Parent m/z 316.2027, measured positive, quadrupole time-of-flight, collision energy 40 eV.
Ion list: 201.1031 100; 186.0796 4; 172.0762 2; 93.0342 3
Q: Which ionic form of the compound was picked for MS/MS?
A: [M+H]+
Q: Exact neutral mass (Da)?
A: 315.1947
Q: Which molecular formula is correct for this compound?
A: C18H25N3O2
Q: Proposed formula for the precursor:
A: C18H26N3O2+
Q: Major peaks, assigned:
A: 201.1031 C12H13N2O+, 186.0796 C11H10N2O+
Q: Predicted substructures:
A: secondary amine, benzene ring, pyrazole
Q: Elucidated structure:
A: Cc1c(CNCCC2CCCO2)c(=O)n(-c2ccccc2)n1C
